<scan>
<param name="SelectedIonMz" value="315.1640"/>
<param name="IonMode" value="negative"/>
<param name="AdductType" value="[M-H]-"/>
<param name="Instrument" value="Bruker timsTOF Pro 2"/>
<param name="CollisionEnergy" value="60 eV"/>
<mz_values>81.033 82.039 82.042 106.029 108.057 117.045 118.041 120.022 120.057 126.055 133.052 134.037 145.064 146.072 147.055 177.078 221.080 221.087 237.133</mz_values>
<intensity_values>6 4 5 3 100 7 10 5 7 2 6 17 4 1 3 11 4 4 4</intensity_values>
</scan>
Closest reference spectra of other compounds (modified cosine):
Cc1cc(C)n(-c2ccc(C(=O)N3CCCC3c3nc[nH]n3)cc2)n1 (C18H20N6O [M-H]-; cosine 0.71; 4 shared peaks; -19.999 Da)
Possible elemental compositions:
C14H22F2N4O2 (+0.6 ppm), C17H24N4S (-2.8 ppm), C13H27ClF2N2O2 (-5.2 ppm), C8H25ClN8O3 (-8.0 ppm); 24 CHNOPSFCl formulas within 10 ppm
What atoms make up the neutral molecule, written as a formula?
C14H22F2N4O2
Ion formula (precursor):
C14H21F2N4O2-
Peak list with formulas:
177.078 C8H9N4O-; 133.052 C6H5N4-; 120.057 C6H6N3-; 118.041 C6H4N3-; 117.045 C7H5N2-; 108.057 C5H6N3-; 82.039 C3H4N3-; 81.033 C5H5O-
Structure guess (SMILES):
C(F)(F)C1CC(C)Nc2c(C(=O)NC(CO)C(C)C)cnn21
